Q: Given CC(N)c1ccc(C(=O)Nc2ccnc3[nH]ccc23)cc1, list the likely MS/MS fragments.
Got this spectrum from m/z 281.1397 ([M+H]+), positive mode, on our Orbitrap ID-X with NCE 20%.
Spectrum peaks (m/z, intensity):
131.0497:24[C9H7O+] 135.0553:267 148.0758:25[C9H10NO+] 264.1133:999[C16H14N3O+] 281.1400:122[C16H17N4O+]
